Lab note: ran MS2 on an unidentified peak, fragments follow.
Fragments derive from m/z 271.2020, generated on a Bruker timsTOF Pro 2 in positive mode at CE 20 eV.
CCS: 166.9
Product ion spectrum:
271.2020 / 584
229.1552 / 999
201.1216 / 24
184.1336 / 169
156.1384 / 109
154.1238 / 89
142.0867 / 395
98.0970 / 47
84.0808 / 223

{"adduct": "[M+H]+", "neutral_mass": "270.1943", "precursor_ion": "C14H27N2O3+", "fragments": "229.1552 C11H21N2O3+; 184.1336 C10H18NO2+; 156.1384 C9H18NO+; 154.1238 C9H16NO+; 142.0867 C7H12NO2+; 98.0970 C6H12N+; 84.0808 C5H10N+", "neutral_losses": "C3H6 (propene) to 229.1552, C4H9NO (morpholine) to 184.1336", "formula": "C14H26N2O3", "rdbe": "3", "groups": "amide, tertiary amine, morpholine, pyrrolidine", "smiles": "CC(C)OCC(=O)N1CCC(N2CCOCC2)C1C"}
